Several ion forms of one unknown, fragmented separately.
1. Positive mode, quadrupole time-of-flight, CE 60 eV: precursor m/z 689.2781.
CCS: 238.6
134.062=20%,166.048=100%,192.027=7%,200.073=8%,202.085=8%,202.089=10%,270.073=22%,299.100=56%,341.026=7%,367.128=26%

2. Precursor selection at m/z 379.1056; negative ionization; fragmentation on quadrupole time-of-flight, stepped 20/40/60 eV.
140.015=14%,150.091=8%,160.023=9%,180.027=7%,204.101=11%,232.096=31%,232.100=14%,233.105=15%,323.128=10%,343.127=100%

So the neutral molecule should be 344.1354 from 689.2781 as [2M+H]+; 344.1362 from 379.1056 as [M+Cl]-.
- Chemical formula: C16H19F3N2O3
- Label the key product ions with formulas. from the [M+Cl]- precursor, 343.127 C16H18F3N2O3-; 232.100 C13H14NO3-; 180.027 C6H5F3NO2-; 150.091 C9H12NO-
- State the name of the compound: N-[3-(ethoxymethyl)phenyl]-5-oxo-1-(2,2,2-trifluoroethyl)pyrrolidine-3-carboxamide
- Translate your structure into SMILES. FC(F)(F)CN1CC(C(=O)Nc2cccc(COCC)c2)CC1=O
